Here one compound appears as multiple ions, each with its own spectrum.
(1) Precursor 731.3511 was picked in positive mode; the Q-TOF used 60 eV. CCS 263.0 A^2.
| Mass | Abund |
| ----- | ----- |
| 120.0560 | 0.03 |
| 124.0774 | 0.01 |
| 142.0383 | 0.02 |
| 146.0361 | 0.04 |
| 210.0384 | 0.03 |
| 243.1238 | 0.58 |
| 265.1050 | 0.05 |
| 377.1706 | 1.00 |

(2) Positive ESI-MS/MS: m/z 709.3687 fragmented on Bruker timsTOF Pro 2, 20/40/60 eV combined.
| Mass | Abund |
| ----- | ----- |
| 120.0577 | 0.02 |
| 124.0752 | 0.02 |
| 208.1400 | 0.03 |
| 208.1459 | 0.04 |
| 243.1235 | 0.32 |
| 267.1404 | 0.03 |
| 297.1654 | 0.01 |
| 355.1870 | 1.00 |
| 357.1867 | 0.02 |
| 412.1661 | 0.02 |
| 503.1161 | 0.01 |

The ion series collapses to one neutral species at 354.1809 from 731.3511 as [2M+Na]+; 354.1807 from 709.3687 as [2M+H]+.
Formula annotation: C18H22N6O2. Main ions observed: from the [2M+H]+ precursor, 355.1870 C18H23N6O2+; 243.1235 C13H15N4O+; 208.1459 C11H18N3O+. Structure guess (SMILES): CC(C)c1nc(C2CCCCCN2C(=O)c2nccn3ccnc23)no1.
